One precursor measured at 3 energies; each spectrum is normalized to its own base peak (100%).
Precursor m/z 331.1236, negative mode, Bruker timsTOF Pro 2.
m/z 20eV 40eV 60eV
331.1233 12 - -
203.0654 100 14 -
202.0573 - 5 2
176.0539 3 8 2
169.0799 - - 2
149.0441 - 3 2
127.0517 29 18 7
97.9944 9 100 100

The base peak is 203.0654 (C11H11N2S-) when the collision energy is low and 97.9944 (C3H2N2S-) when it is high.
{"adduct": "[M-H]-", "fragments": "203.0654 C11H11N2S-; 127.0517 C5H7N2O2-; 97.9944 C3H2N2S-", "formula": "C16H20N4O2S", "smiles": "Cc1cccc(Cc2cnc(NC(=O)CN(C)CC(N)=O)s2)c1"}
